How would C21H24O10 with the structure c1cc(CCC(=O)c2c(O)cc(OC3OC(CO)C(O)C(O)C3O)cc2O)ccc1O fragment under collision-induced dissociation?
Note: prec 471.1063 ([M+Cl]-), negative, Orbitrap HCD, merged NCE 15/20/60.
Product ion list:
major [above 30% of base peak] | 167.0344 [C8H7O4-], 273.0757, 435.1274 [C21H23O10-]
moderate [5-30%] | 81.0341 [C5H5O-], 119.0498 [C8H7O-], 123.0447 [C7H7O2-], 125.0240 [C6H5O3-], 179.0344 [C9H7O4-], 191.0343 [C10H7O4-], 297.0752
minor [below 5%] | 93.0341 [C6H5O-], 181.0500 [C9H9O4-]
